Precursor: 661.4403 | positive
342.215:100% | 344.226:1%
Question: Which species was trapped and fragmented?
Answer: [2M+Na]+
Question: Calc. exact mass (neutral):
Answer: 319.2260
Question: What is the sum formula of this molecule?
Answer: C18H29N3O2
Question: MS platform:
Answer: Bruker timsTOF Pro 2
Question: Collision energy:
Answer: 20/40/60 eV combined
Question: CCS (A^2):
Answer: 267.9
